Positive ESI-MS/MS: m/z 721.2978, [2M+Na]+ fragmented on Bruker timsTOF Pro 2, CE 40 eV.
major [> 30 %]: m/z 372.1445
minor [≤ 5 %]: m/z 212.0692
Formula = C19H19N5O2
Smiles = c1ccnc(-n2cccn2)c1NC(=O)CNC(=O)c1cc(C)cc(C)c1
